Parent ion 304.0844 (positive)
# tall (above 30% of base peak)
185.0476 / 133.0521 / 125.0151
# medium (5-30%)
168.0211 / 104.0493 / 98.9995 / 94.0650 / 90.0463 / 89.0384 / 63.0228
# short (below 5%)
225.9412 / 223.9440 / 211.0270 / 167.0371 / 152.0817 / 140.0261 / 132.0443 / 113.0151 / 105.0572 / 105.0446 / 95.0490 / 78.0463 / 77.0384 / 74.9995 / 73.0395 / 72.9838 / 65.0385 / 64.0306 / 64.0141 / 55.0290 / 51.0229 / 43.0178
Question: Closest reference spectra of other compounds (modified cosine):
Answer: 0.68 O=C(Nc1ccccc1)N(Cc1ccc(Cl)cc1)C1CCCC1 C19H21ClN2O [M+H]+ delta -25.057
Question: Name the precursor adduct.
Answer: [M+H]+
Question: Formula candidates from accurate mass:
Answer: C15H14ClN3O2 (-1.1 ppm), C8H13F4N5OS (-1.9 ppm), C11H12F3N5S (+1.9 ppm), C10H11F2N5O4 (-2.6 ppm), C11H15FN3O4P (-4.3 ppm); 22 CHNOPSFCl formulas within 5 ppm
Question: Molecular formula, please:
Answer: C15H14ClN3O2
Question: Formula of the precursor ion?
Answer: C15H15ClN3O2+
Question: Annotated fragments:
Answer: 185.0476 C8H10ClN2O+; 168.0211 C8H7ClNO+; 167.0371 C8H8ClN2+; 125.0151 C7H6Cl+; 104.0493 C7H6N+; 94.0650 C6H8N+; 90.0463 C7H6+; 89.0384 C7H5+
Question: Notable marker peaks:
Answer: 125.0151 = chlorobenzyl
Question: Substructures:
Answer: amide, urea, benzene ring, aryl chloride
Question: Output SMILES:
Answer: O=C(Cc1ccccc1Cl)NNC(=O)Nc1ccccc1
Question: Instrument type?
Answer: Orbitrap ID-X, MSn scans merged into one pseudo-MS2
Question: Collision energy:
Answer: stepped or merged NCE 15/20/40/60
